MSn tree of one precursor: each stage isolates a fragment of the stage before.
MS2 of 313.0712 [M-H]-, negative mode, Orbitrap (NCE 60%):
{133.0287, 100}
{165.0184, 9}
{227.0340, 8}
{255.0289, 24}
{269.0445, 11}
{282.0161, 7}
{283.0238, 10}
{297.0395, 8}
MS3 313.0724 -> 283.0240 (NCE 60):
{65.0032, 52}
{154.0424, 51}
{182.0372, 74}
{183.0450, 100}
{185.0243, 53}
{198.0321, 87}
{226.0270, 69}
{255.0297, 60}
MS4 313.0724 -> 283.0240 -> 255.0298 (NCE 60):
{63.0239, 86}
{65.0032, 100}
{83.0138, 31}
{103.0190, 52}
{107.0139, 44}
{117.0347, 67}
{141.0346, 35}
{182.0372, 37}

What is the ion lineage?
C17H13O6- -(C2H6)-> C15H7O6- -(CO)-> C14H7O5-
1. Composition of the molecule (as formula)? C17H14O6
2. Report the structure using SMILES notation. COc1cc(OC)c2c(=O)cc(-c3ccc(O)c(O)c3)oc2c1
3. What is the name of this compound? 5,7-Dimethoxyluteolin
